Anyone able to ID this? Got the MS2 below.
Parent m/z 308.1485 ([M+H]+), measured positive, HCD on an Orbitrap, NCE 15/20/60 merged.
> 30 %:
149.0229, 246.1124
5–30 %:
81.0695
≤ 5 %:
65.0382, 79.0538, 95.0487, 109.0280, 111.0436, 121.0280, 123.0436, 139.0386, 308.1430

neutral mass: 307.1420
fragments: 246.1124 C14H16NO3+; 149.0229 C8H5O3+; 139.0386 C7H7O3+; 121.0280 C7H5O2+; 81.0695 C6H9+
formula: C16H21NO5
groups: amide, alcohol, benzene ring
smiles: O=C(NCC1(OCCO)CCCC1)c1ccc2c(c1)OCO2
name: N-((1-(2-hydroxyethoxy)cyclopentyl)methyl)benzo[d][1,3]dioxole-5-carboxamide
